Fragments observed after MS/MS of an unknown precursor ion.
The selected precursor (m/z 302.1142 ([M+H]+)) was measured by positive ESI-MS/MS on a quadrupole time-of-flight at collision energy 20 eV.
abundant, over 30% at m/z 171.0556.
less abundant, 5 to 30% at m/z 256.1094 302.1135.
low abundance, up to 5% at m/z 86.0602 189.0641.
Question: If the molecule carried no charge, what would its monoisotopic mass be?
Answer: 301.1063
Question: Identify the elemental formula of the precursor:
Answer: C15H16N3O4+
Question: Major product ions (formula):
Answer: 256.1094 C14H14N3O2+; 171.0556 C10H7N2O+; 86.0602 C4H8NO+
Question: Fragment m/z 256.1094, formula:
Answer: C14H14N3O2+
Question: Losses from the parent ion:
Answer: CH2O2 (formic acid (or H2O + CO)) to 256.1094
Question: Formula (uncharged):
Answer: C15H15N3O4
Question: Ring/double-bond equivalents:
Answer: 10
Question: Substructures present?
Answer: carboxylic acid, amide, benzene ring, morpholine, pyrazole
Question: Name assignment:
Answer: 4-(1-phenyl-1H-pyrazole-3-carbonyl)morpholine-3-carboxylic acid
Question: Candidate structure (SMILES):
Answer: O=C(O)C1COCCN1C(=O)c1ccn(-c2ccccc2)n1
